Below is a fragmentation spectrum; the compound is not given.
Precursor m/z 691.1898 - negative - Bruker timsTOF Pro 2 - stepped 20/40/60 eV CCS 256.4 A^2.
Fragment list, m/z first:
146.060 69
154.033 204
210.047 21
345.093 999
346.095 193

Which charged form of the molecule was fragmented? [2M-H]-
Write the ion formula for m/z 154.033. C7H8NOS-
Elemental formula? C17H18N2O4S
Best-matching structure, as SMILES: C1CCC(c2ncc(C(=O)NC(Cc3ccccc3)C(=O)O)s2)O1
